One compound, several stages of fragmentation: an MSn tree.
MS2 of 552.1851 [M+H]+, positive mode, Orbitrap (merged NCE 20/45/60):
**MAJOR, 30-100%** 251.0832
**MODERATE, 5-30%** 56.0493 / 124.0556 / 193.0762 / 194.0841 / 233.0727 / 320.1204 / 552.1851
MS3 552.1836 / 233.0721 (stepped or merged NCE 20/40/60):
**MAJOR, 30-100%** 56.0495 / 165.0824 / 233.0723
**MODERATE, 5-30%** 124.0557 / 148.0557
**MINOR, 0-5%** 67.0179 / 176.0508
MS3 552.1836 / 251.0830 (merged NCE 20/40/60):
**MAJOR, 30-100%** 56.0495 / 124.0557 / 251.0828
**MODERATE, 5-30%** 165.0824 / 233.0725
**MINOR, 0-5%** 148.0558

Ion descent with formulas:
C31H24F2N5O3+, minus C19H14FN3O gives C12H10FN2O2+
FORMULA: C31H23F2N5O3
SMILES: Cn1c(C)c(C(=O)Nc2ccc(Oc3ccnc4[nH]cc(-c5ccccc5)c34)c(F)c2)c(=O)n1-c1ccc(F)cc1
